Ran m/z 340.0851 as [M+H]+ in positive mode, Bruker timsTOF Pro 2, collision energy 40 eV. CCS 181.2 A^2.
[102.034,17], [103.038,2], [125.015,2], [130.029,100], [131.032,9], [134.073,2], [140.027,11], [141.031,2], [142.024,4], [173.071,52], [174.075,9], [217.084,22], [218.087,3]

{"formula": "C18H14ClN3O2", "fragments": "217.084 C11H11N3O2+, 173.071 C10H9N2O+, 130.029 C8H4NO+", "smiles": "N#Cc1ccc(C(=O)N2CCNC(=O)C2c2ccccc2Cl)cc1"}
